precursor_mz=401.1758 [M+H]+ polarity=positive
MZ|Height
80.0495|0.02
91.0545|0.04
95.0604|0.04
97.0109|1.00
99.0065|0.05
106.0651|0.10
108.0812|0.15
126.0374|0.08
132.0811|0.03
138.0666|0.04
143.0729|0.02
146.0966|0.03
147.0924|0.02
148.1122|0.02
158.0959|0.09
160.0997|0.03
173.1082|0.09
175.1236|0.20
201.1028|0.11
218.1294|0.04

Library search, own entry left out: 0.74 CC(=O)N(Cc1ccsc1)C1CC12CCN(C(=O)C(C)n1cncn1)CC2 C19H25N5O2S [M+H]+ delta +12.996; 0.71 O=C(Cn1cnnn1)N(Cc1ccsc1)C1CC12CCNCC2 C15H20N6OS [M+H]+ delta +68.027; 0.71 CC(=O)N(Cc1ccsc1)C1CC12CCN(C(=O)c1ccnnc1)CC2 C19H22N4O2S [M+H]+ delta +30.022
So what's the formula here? C19H24N6O2S
Which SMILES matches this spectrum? CC(=O)N(Cc1ccsc1)C1CC12CCN(C(=O)C1(n3cnnn3)CC1)CC2
Instrument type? Bruker timsTOF Pro 2
Which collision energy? 40 eV
Collision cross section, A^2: 187.3
